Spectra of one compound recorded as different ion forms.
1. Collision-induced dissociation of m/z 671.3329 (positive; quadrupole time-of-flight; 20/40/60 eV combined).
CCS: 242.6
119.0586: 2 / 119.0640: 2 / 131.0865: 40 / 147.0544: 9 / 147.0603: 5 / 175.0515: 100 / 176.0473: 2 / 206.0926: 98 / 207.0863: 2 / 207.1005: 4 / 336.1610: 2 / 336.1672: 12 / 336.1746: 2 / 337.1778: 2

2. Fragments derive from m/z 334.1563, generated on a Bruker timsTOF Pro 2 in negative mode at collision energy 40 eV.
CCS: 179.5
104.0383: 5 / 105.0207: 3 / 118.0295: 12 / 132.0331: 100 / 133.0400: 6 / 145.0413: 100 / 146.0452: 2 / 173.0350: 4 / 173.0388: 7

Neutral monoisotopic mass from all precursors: 335.1628 from 671.3329 as [2M+H]+, 335.1636 from 334.1563 as [M-H]-.
1. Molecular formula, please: C20H21N3O2
2. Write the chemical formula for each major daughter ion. from the [2M+H]+ precursor, 206.0926 C10H12N3O2+; 175.0515 C9H7N2O2+; 147.0544 C8H7N2O+; 131.0865 C10H11+
3. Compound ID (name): 2-(3-cyano-4-methyl-2-oxo-1,2-dihydropyridin-1-yl)-N-methyl-N-(1,2,3,4-tetrahydronaphthalen-1-yl)acetamide
4. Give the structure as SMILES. Cc1ccn(CC(=O)N(C)C2CCCc3ccccc32)c(=O)c1C#N
